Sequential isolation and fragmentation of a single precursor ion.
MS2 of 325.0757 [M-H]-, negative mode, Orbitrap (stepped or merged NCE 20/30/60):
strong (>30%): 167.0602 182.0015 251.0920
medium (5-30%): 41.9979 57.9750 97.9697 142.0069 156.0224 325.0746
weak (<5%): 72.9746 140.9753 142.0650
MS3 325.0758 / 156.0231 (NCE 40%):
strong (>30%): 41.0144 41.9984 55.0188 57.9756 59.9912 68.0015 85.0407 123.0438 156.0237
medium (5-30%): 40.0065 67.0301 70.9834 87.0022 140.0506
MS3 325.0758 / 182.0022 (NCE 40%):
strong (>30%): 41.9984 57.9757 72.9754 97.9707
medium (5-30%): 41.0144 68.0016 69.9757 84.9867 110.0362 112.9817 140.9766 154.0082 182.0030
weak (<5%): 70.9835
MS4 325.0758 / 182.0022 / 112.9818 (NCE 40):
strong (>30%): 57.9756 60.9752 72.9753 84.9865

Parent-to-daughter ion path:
C16H13N4O2S-, minus C11H7NO gives C5H6N3OS-
C16H13N4O2S-, minus C10H9N gives C6H4N3O2S-, minus C3H3NO gives C3HN2OS-
1. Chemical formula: C16H14N4O2S
2. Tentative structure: Cc1n[nH]c(SCC(=O)Nc2ccc3ccccc3c2)nc1=O
